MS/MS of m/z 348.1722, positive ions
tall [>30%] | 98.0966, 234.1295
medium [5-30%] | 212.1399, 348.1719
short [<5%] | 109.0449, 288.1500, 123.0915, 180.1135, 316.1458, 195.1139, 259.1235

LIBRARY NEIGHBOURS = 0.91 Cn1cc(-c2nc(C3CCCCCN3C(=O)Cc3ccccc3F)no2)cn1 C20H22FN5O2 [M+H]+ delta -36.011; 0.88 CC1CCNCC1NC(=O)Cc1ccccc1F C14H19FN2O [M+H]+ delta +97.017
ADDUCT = [M+H]+
FORMULA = C18H22FN3O3
FRAGMENTS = 234.1295 C14H17FNO+; 212.1399 C10H18N3O2+; 109.0449 C7H6F+; 98.0966 C6H12N+
GROUPS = amide, methoxy, benzene ring, aryl fluoride
NAME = 2-(2-fluorophenyl)-1-{2-[5-(methoxymethyl)-1,2,4-oxadiazol-3-yl]azepan-1-yl}ethan-1-one
SMILES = C(C(=O)N1CCCCCC1c1noc(COC)n1)c1ccccc1F
INSTRUMENT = Bruker timsTOF Pro 2
COLLISION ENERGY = 20 eV
CCS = 177.3
